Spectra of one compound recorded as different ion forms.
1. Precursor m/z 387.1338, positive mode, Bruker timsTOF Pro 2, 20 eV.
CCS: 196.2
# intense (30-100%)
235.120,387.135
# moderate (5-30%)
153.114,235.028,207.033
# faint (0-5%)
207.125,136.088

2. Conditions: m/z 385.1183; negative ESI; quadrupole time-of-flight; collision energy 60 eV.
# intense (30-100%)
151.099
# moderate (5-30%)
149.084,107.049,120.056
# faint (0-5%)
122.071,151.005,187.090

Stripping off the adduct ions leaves 386.1265 from 387.1338 as [M+H]+; 386.1256 from 385.1183 as [M-H]-.
1. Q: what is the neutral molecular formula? C18H19ClN6O2
2. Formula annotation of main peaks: from the [M+H]+ precursor, 235.028 C11H8ClN2O2+; 207.033 C10H8ClN2O+; 153.114 C7H13N4+
3. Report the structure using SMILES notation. O=C(CCc1nc(-c2ccc(Cl)cc2)no1)N1CCC(c2nnc[nH]2)CC1
